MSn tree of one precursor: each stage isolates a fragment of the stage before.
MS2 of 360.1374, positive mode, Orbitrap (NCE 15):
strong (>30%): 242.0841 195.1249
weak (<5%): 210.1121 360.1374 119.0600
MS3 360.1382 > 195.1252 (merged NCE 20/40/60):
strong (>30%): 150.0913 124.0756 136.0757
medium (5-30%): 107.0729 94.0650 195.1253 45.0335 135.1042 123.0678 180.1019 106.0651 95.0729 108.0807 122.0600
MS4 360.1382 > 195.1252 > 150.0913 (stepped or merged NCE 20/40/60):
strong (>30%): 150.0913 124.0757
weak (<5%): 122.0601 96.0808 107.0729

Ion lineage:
C18H22N3O3S+ -(C7H5N2OS)-> C11H17NO2+ -(C2H5O)-> C9H12NO+
What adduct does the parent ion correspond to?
[M+H]+
Proposed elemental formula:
C18H21N3O3S
What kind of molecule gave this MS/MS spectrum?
Organoheterocyclic compounds > Benzimidazoles > Sulfinylbenzimidazoles
Assigned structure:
COCCCOc1ccnc(C[S+]([O-])c2nc3ccccc3[nH]2)c1C
Putative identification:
Rabeprazole
